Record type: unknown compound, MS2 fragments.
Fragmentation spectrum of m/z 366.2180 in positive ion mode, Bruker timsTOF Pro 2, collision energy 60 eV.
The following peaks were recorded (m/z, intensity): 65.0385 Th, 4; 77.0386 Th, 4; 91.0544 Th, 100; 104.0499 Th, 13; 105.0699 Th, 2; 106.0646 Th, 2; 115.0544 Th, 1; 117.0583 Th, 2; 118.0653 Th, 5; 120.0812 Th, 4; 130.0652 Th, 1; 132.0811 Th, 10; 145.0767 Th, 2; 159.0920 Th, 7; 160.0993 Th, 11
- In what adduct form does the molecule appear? [M+H]+
- What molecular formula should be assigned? C22H27N3O2
- Structure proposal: CC(C)N(Cc1ccccc1)C(=O)C(=O)N1CCN(c2ccccc2)CC1
